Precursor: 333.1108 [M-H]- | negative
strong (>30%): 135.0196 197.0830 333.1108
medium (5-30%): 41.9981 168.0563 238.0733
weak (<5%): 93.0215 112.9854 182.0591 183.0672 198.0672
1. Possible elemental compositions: C9H16ClFN10O (-0.1 ppm), C17H14N6O2 (+0.8 ppm), C10H20F2N2O8 (-2.1 ppm); 41 CHNOPSFCl formulas within 5 ppm
2. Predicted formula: C17H14N6O2
3. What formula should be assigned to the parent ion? C17H13N6O2-
4. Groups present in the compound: amide, benzene ring, pyridine, pyrazole
5. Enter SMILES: Cn1nc(-c2ccccc2)c2c(NC(=O)c3cncc(O)c3)[nH]nc21
6. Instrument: Orbitrap ID-X
7. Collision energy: NCE 30
